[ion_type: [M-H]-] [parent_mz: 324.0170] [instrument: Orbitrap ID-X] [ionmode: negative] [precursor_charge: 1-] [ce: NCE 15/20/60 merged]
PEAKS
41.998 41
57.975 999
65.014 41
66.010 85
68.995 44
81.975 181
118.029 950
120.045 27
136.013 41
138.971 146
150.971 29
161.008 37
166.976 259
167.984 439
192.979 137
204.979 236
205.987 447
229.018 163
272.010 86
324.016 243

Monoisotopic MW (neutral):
325.0245
What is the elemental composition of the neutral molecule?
C12H6F3N5OS
Structural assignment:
FC(F)(F)c1nnc2sc(Cc3noc4ccccc34)nn12
Common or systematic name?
3-{[3-(trifluoromethyl)[1,2,4]triazolo[3,4-b][1,3,4]thiadiazol-6-yl]methyl}-1,2-benzisoxazole
